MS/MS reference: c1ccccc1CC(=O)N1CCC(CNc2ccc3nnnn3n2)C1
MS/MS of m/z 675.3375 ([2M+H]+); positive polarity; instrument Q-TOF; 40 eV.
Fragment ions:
	mass:82.065; RelativeIntensity:27
	mass:83.061; RelativeIntensity:6
	mass:84.081; RelativeIntensity:19
	mass:91.054; RelativeIntensity:8
	mass:95.059; RelativeIntensity:5
	mass:97.077; RelativeIntensity:5
	mass:147.092; RelativeIntensity:15
	mass:188.107; RelativeIntensity:33
	mass:216.124; RelativeIntensity:6
	mass:221.085; RelativeIntensity:4
	mass:310.166; RelativeIntensity:18
	mass:338.173; RelativeIntensity:100
CCS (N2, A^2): 243.1
